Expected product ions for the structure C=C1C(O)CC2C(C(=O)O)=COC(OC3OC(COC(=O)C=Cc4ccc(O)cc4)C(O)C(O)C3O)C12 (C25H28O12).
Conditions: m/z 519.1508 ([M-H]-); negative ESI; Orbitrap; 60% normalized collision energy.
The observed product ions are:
strong (>30%): 145.029 119.050 161.061 123.045 163.040
medium (5-30%): 117.034 69.034 133.066 177.056 205.050 59.014 149.061 95.050 97.029 121.066 71.014
